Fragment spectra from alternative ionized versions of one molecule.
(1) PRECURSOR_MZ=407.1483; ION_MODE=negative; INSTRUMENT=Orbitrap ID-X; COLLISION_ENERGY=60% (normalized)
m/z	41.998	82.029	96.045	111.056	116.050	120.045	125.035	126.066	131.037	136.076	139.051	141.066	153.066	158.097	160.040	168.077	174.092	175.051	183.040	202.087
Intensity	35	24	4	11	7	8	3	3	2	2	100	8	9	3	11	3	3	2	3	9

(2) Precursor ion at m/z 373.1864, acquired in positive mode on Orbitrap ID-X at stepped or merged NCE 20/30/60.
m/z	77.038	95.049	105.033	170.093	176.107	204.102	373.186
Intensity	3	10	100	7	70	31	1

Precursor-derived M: 372.1789 from 407.1483 as [M+Cl]-; 372.1791 from 373.1864 as [M+H]+.
FORMULA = C19H24N4O4
FRAGMENTS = from the [M+Cl]- precursor, 202.087 C12H12NO2-, 160.040 C9H6NO2-, 139.051 C6H7N2O2-, 111.056 C5H7N2O-, 41.998 CNO-
SMILES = CC(C)C(NC(=O)c1ccccc1)C(=O)NCc1cc(=O)n(C)c(=O)n1C
